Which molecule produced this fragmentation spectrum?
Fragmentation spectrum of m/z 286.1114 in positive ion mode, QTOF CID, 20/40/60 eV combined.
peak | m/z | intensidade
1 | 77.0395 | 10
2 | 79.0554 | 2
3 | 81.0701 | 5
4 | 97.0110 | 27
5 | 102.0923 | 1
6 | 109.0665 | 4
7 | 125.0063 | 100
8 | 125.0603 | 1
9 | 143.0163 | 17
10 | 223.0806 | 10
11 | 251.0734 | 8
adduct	[M+NH4]+
neutral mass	268.0769
precursor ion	C13H20NO4S+
fragments	223.0806 C12H15O2S+; 143.0163 C6H7O2S+; 125.0063 C6H5OS+; 97.0110 C5H5S+; 77.0395 C6H5+
diagnostic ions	77.0395 = phenyl
formula	C13H16O4S
rdbe	6
groups	carboxylic acid; benzene ring
smiles	O=C(O)C1(S(=O)(=O)c2ccccc2)CCCCC1
name	1-(benzenesulfonyl)cyclohexane-1-carboxylic acid
